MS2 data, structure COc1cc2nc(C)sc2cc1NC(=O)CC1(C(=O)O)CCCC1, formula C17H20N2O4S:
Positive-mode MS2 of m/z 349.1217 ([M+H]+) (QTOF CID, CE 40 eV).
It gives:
peakList <- data.frame(m_z = c(81.070, 180.036, 193.044, 194.050, 195.059, 196.043, 197.054, 205.043, 206.015, 207.023, 221.038, 223.035, 235.053, 287.048, 288.055, 289.101, 303.116, 331.111, 333.109, 349.121),
  i = c(3, 48, 8, 5, 65, 5, 4, 6, 11, 48, 57, 4, 14, 6, 11, 5, 8, 96, 10, 100),
  annotation = c("C6H9+", "C8H8N2OS+", "C9H9N2OS+", NA, "C9H11N2OS+", NA, NA, "C10H9N2OS+", "C9H6N2O2S+", NA, "C10H9N2O2S+", NA, "C11H11N2O2S+", "C14H11N2O3S+", "C14H12N2O3S+", "C15H17N2O2S+", "C16H19N2O2S+", "C17H19N2O3S+", NA, "C17H21N2O4S+"))
